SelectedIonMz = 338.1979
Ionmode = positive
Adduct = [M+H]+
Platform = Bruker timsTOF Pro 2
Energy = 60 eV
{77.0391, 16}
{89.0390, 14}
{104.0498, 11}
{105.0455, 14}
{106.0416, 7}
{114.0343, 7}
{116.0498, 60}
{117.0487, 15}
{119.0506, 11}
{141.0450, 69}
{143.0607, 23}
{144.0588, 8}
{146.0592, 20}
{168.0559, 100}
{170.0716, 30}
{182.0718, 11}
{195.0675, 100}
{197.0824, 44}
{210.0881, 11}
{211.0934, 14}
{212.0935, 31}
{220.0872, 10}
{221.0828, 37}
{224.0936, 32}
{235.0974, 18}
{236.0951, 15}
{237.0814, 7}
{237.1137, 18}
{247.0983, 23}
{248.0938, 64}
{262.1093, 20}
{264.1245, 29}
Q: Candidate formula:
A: C19H23N5O
Q: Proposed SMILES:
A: c1cccc(-n2cnc3c(N4CCC(OCC(C)C)C4)ncnc32)c1
